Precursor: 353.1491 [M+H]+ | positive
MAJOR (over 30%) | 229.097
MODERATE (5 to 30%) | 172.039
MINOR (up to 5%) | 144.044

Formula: C20H20N2O4. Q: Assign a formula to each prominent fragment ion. 229.097 C13H13N2O2+; 172.039 C10H6NO2+. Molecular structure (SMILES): COc1ccccc1OCCN(C)C(=O)c1cc(=O)[nH]c2ccccc12. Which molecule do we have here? N-[2-(2-methoxyphenoxy)ethyl]-N-methyl-2-oxo-1,2-dihydroquinoline-4-carboxamide. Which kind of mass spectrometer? Orbitrap ID-X. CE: NCE 30%.
